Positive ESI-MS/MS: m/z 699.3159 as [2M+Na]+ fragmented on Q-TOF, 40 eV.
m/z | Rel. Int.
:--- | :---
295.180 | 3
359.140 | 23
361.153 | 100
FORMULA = C20H22N2O3
